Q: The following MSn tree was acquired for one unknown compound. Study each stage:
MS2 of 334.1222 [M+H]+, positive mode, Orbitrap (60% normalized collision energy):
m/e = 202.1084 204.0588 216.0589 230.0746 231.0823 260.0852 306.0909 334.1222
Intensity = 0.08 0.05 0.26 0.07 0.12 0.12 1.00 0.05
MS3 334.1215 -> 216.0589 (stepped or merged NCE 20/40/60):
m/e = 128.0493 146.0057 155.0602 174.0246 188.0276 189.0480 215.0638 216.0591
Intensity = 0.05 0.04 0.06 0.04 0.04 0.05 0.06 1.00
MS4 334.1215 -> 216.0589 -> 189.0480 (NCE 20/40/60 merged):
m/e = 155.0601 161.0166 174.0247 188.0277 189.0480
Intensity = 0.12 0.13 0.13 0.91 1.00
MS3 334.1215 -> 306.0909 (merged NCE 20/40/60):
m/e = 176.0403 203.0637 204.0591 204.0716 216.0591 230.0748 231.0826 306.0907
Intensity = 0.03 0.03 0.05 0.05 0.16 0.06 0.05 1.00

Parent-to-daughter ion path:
C16H20N3O3S+ -(C5H10O3)-> C11H10N3S+ -(CHN)-> C10H9N2S+
C16H20N3O3S+ -(C2H4)-> C14H16N3O3S+
Formula: C16H19N3O3S. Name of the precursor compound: ethyl 4-(4-morpholinyl)-6,7-dihydro-5H-cyclopenta[4,5]thieno[2,3-d]pyrimidine-5-carboxylate. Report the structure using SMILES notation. CCOC(=O)C1CCc2sc3ncnc(N4CCOCC4)c3c21.
